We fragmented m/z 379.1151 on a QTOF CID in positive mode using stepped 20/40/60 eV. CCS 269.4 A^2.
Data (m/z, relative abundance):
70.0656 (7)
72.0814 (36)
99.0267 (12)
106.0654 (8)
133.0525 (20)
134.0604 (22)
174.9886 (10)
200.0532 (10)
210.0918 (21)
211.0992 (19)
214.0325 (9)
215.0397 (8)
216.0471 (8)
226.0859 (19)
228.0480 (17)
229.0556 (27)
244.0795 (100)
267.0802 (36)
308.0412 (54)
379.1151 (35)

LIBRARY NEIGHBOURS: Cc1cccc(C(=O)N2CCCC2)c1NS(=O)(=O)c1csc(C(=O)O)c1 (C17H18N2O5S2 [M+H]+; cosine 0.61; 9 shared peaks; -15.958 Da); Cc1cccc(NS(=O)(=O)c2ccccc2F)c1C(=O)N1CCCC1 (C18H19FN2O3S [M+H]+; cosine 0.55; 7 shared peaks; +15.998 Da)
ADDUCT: [M+H]+
FORMULA: C18H22N2O3S2
FRAGMENTS: 308.0412 C14H14NO3S2+; 267.0802 C12H15N2O3S+; 134.0604 C8H8NO+; 133.0525 C8H7NO+; 72.0814 C4H10N+
DIAGNOSTIC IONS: 70.0656 = pyrrolinium (proline/pyrrolidine immonium)
NAME: 5-ethyl-N-[3-methyl-2-(pyrrolidine-1-carbonyl)phenyl]thiophene-2-sulfonamide
SMILES: CCc1ccc(S(=O)(=O)Nc2cccc(C)c2C(=O)N2CCCC2)s1
